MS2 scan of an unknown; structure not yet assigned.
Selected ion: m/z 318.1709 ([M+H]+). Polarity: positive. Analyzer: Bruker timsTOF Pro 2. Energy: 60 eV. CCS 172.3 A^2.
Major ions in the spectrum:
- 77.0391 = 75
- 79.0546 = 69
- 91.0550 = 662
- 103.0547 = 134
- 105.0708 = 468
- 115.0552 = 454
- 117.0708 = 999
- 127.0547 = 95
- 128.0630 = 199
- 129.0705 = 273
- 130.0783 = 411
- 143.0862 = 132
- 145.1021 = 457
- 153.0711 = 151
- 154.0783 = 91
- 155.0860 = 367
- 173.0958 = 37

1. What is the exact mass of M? 317.1627
2. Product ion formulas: 155.0860 C12H11+; 145.1021 C11H13+; 130.0783 C10H10+; 129.0705 C10H9+; 117.0708 C9H9+; 115.0552 C9H7+; 105.0708 C8H9+; 91.0550 C7H7+
3. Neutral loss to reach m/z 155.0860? C6H13NO4
4. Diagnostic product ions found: 91.0550 = benzyl/tropylium
5. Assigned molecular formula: C18H23NO4
6. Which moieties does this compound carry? carboxylic acid, amide, benzene ring, morpholine
7. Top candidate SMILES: CC1(C(=O)O)CN(C(=O)c2cccc3c2CCCCC3)CCO1
